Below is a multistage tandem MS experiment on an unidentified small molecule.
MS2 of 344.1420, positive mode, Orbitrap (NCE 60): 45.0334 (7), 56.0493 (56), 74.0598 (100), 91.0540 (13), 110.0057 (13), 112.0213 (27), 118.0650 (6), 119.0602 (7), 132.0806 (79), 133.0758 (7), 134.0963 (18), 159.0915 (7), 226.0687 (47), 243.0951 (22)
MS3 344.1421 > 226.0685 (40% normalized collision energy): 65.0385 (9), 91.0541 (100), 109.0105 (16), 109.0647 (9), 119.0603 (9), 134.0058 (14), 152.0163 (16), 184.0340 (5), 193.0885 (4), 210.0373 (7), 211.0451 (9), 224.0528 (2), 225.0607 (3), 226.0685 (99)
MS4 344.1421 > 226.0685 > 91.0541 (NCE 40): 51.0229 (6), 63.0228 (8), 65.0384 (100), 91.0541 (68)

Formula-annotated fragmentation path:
C18H22N3O2S+ -(C4H10N2O2)-> C14H12NS+ -(C7H5NS)-> C7H7+
{"adduct": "[M+H]+", "formula": "C18H21N3O2S", "smiles": "Cc1ccc(C2=NN(C(=O)CNCCO)C(c3cccs3)C2)cc1"}
